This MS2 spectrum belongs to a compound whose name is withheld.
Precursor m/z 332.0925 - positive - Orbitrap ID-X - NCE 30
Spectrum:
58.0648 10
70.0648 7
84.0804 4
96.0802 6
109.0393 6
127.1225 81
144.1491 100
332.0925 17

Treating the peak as [M+H]+ leaves a neutral of 332.0925 - 1.0073 = 331.0852 Da.
Accurate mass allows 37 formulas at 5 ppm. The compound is C14H19Cl2N3O2 (-0.6 ppm, 6 rings plus double bonds).
Observed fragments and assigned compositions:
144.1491 C7H18N3+, loss of C7H2Cl2O2
127.1225 C7H15N2+, loss of C7H5Cl2NO2
96.0802 C6H10N+, loss of C8H10Cl2N2O2
70.0648 C4H8N+, loss of C10H12Cl2N2O2
58.0648 C3H8N+, loss of C11H12Cl2N2O2
Fragment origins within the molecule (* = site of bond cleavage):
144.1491 *NCC1CN(C)CCN1C
127.1225 *CC1CN(C)CCN1C
70.0648 *CCN(C)C*
Structure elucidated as CN1CCN(C)C(CNC(=O)c2c(O)cc(Cl)cc2Cl)C1; its formula is C14H19Cl2N3O2.
